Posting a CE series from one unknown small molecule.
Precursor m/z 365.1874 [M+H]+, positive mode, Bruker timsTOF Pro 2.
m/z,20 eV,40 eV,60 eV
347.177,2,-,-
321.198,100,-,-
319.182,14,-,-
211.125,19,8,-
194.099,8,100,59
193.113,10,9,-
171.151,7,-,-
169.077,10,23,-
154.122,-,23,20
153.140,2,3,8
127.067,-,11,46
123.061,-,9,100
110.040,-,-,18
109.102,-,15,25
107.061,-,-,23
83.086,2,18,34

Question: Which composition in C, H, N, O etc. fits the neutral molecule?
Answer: C19H25FN2O4
Question: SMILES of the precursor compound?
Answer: O=C(O)CC(C)(C(=O)Nc1cc(NC(C)=O)ccc1F)C1CCCCC1
Question: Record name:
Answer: 3-cyclohexyl-3-[(5-acetamido-2-fluorophenyl)carbamoyl]-3-methylpropanoic acid
